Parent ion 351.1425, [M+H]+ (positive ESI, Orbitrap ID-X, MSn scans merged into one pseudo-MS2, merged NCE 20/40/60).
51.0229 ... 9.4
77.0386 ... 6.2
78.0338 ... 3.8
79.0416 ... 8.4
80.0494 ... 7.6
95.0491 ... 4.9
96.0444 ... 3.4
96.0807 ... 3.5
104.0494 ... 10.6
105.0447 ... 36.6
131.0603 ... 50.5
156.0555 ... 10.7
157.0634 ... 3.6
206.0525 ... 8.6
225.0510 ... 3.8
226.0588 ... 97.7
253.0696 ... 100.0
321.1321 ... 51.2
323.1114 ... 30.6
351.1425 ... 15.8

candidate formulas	C10H25F2N4O3PS (-0.2 ppm), C16H28Cl2N2S (+0.6 ppm), C17H17F3N4O (-0.6 ppm); 38 CHNOPSFCl formulas within 5 ppm
formula	C17H17F3N4O
smiles	FC(F)(F)c1cc(N2CCC3(CCO3)CC2)nc(-c2ccncc2)n1
